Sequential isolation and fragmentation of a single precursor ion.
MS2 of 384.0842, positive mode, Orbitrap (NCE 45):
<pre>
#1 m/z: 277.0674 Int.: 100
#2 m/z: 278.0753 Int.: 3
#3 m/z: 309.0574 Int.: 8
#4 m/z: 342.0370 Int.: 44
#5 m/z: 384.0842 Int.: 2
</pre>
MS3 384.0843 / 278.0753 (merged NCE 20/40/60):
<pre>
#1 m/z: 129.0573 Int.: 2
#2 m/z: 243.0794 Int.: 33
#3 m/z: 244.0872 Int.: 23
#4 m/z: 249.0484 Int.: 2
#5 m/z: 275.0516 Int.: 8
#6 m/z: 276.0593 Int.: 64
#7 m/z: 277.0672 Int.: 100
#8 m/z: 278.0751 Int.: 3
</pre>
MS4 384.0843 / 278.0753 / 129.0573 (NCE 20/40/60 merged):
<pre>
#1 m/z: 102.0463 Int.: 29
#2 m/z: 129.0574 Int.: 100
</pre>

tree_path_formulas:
C19H18N3O2S2+, minus C3H6O2S gives C16H12N3S+, minus C7H5N2S gives C9H7N+
{"adduct": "[M+H]+", "formula": "C19H17N3O2S2", "smiles": "CC(C)S(=O)(=O)c1ccc2nccc(Nc3ccc4scnc4c3)c2c1"}
